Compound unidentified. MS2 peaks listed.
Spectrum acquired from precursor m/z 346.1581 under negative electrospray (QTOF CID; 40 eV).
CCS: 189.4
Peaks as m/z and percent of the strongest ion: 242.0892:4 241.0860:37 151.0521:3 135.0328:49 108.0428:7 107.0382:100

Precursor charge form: [M-H]-. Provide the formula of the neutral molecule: C21H21N3O2. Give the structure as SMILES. Cc1ccc(CC(NC(=O)c2c[nH]c(C)cc2=O)c2cccnc2)cc1.
